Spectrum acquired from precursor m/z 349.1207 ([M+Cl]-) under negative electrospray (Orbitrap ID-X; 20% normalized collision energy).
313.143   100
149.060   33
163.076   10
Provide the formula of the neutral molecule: C19H22O4. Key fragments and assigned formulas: 313.143 C19H21O4-, 163.076 C10H11O2-, 149.060 C9H9O2-. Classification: Diarylheptanoids / Linear diarylheptanoids. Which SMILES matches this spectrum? O=C(CCc1ccc(O)cc1)CC(O)CCc1ccc(O)cc1. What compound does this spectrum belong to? Platyphyllonol. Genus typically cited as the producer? Alnus.
